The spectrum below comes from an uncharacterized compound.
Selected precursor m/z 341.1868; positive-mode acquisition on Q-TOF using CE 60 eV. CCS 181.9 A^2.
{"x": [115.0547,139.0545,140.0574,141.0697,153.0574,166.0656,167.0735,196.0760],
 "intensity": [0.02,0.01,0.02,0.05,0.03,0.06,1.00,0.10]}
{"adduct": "[M+H]+", "formula": "C20H24N2O3", "groups": "amide, methoxy, benzene ring, pyridine, pyrrolidine", "smiles": "COCC1CC(OC)CN1C(=O)c1cccc(-c2ccccn2)c1C", "name": "2-{3-[(2S,4S)-4-methoxy-2-(methoxymethyl)pyrrolidine-1-carbonyl]-2-methylphenyl}pyridine"}
